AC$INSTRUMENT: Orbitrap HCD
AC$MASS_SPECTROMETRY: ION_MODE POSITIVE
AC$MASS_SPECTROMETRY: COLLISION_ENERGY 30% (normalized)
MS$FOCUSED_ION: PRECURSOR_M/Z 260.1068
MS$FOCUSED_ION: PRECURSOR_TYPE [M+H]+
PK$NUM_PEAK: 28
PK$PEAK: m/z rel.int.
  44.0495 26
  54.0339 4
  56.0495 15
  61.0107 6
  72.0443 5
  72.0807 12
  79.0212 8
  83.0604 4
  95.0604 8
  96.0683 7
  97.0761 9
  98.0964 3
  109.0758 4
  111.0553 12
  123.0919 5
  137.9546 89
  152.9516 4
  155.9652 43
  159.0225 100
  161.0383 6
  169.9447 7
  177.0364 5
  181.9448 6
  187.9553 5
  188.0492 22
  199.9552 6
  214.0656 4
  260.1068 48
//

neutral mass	259.0991
formula	C10H17N3O3S
smiles	CCOC1CN(S(=O)(=O)c2c(C)cnn2C)C1
